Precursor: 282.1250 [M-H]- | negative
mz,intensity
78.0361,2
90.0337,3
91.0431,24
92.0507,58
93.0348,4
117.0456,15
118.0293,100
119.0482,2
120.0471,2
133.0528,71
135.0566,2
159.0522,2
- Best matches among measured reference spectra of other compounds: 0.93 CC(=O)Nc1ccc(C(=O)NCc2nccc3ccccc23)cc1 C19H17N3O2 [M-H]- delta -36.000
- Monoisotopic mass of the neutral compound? 283.1321
- Possible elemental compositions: C16H17N3O2 (+0.7 ppm), C10H23Cl2N5 (-2.7 ppm), C15H22ClNO2 (-5.8 ppm); 22 CHNOPSFCl formulas within 10 ppm
- Formula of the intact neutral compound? C16H17N3O2
- Enter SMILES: CC(=O)Nc1ccc(C(=O)NC(C)c2ccncc2)cc1
- Instrument: Bruker timsTOF Pro 2
- CE: 60 eV
- Collision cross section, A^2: 177.4
